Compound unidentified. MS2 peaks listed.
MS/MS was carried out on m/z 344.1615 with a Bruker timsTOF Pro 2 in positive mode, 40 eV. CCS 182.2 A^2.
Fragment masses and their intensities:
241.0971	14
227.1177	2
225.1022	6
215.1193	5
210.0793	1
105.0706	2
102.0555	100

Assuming [M+H]+, what neutral mass results? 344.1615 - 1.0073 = 343.1542 Da.
Accurate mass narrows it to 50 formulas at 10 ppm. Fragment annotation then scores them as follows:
C16H26NO5P -1.9 ppm, 100%
C18H21N3O4 +3.0 ppm, 100%
C16H18FN7O -4.3 ppm, 100%
C11H18FN9O3 +7.5 ppm, 100%
Rather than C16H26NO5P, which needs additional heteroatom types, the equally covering C18H21N3O4 is selected (+3.0 ppm, RDBE 10).
Candidate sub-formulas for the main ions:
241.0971 C14H13N2O2+, loss of C4H9NO2
225.1022 C14H13N2O+, loss of C4H9NO3
215.1193 C13H15N2O+, loss of C5H7NO3
102.0555 C4H8NO2+, loss of C14H14N2O2
Fragment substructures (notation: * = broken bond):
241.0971 *C(=O)Nc1cccnc1Oc1cccc(C)c1C
215.1193 *Nc1cccnc1Oc1cccc(C)c1C
102.0555 *CN(C)C(=O)OC
The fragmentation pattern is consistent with COC(=O)N(C)CC(=O)Nc1cccnc1Oc1cccc(C)c1C, formula C18H21N3O4.
